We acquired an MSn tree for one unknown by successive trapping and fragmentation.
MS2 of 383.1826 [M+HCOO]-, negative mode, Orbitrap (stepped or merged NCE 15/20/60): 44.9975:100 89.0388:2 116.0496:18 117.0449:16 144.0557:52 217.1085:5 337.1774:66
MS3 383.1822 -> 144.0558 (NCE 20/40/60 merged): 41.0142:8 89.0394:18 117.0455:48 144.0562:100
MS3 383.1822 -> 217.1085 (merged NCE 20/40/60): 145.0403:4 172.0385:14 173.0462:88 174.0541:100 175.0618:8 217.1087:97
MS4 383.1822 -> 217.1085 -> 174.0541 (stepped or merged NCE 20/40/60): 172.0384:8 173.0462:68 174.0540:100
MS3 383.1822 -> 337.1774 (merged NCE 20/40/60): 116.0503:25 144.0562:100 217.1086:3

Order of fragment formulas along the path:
C19H23N6O3- -(C11H17N3O3)-> C8H6N3-
C19H23N6O3- -(C8H10N2O2)-> C11H13N4O- -(C3H7)-> C8H6N4O-
C19H23N6O3- -(CH2O2)-> C18H21N6O-
Formula	C18H22N6O
Smiles	Cc1c(C(=O)NCCn2cc(-c3ccccc3)nn2)cnn1C(C)C
